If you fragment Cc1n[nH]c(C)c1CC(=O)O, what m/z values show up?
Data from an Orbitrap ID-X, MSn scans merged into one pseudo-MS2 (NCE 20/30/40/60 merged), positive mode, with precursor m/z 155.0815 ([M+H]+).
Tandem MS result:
intense (over 30%): 109.0759 / 155.0814 / 42.0338
moderate (5 to 30%): 68.0493 / 95.0239
faint (up to 5%): 113.0344 / 53.0259
